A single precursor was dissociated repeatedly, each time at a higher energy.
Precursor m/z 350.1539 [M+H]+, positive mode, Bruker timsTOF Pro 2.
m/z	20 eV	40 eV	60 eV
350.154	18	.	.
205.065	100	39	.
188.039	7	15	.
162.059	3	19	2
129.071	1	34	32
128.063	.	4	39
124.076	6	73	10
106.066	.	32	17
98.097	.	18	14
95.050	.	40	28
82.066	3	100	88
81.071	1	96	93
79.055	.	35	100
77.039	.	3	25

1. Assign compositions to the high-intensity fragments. 188.039 C7H10NO3S+; 162.059 C6H12NO2S+; 129.071 C10H9+; 128.063 C10H8+; 124.076 C7H10NO+; 106.066 C7H8N+; 98.097 C6H12N+; 95.050 C6H7O+
2. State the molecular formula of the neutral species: C17H23N3O3S
3. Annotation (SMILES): NS(=O)(=O)CC1CCN(C(=O)NC2C3Cc4ccccc4C32)CC1
